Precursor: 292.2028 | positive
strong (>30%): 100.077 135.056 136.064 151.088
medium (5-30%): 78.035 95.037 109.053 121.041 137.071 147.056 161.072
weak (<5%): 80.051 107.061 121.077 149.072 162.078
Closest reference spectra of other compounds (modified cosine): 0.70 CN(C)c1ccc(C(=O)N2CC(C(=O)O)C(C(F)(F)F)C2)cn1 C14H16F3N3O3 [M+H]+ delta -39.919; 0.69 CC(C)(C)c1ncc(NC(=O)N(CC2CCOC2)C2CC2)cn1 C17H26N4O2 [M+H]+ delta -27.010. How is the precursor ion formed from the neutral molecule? [M+H]+. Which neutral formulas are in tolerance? C16H25N3O2 (+2.9 ppm), C11H26ClN7 (+5.8 ppm), C13H29N3O2S (-8.7 ppm); 9 CHNOPSFCl formulas within 10 ppm. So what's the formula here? C16H25N3O2. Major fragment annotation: 151.088 C8H11N2O+; 136.064 C7H8N2O+; 135.056 C7H7N2O+; 100.077 C5H10NO+; 78.035 C5H4N+. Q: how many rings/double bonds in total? 6. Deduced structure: COc1cccnc1N1CCCC(CN2CCOCC2)C1. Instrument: Bruker timsTOF Pro 2. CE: 60 eV. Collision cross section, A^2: 165.2.
